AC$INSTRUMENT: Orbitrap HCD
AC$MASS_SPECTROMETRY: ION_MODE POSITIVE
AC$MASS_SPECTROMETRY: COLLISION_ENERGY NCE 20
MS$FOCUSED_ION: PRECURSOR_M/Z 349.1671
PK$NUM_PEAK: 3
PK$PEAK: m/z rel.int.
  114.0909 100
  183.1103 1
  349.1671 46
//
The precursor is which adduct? [M+H]+. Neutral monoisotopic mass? 348.1598. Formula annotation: C17H21FN4O3. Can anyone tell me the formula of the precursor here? C17H22FN4O3+. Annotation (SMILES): COc1ccc(F)cc1C(=O)Nc1cnn(CCN2CCOCC2)c1.
